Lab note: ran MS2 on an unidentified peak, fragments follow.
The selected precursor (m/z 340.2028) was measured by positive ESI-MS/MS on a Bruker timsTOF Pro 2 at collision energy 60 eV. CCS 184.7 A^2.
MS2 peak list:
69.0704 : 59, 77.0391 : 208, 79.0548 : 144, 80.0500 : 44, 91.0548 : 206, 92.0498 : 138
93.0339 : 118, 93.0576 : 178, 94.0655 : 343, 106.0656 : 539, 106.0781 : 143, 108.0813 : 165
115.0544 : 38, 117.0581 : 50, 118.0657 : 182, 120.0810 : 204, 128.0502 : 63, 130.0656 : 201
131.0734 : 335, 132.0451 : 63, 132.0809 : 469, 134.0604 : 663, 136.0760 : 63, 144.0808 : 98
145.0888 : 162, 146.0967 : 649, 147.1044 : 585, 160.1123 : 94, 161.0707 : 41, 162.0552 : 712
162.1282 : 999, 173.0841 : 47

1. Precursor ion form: [M+H]+
2. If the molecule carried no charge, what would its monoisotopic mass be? 339.1947
3. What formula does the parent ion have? C20H26N3O2+
4. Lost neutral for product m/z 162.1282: C9H10N2O2
5. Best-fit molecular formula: C20H25N3O2
6. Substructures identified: amide, benzene ring
7. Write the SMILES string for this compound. CCc1c(C(=O)N2c3ccccc3C(C)(C)C2C)[nH]c(C)c1C(N)=O
